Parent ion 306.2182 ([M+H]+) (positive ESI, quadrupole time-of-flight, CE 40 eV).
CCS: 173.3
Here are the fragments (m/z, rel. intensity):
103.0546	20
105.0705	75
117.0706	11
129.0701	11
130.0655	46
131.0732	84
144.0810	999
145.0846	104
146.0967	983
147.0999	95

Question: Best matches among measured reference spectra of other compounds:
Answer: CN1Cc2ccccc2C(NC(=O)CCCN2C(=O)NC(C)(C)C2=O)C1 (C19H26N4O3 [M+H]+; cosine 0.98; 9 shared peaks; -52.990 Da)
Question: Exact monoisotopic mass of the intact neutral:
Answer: 305.2103
Question: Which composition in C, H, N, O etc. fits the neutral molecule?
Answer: C17H27N3O2
Question: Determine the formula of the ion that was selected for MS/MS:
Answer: C17H28N3O2+
Question: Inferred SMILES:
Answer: CCCC(CCO)NC(=O)NC1CN(C)Cc2ccccc21
